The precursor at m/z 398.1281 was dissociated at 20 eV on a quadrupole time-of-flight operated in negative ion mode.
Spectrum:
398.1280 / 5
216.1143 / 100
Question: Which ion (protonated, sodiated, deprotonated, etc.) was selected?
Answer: [M-H]-
Question: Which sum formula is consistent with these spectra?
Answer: C21H22ClN3O3
Question: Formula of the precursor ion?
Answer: C21H21ClN3O3-
Question: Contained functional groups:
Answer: amide; methoxy; benzene ring; pyrimidine; aryl chloride
Question: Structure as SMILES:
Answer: COc1ccc(Cl)cc1CC(=O)N(Cc1nc2ccccc2c(=O)[nH]1)C(C)C
